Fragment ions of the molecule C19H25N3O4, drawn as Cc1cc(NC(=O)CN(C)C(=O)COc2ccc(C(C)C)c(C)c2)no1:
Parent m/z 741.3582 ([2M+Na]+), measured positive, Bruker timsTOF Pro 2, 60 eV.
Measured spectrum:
172.087 | 2; 190.059 | 4 (C7H9N3NaO2+); 192.075 | 12 (C7H11N3NaO2+); 215.070 | 2; 284.127 | 6; 311.136 | 5; 364.164 | 9 (C19H23N3NaO3+); 382.174 | 100 (C19H25N3NaO4+)
Collision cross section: 266.3
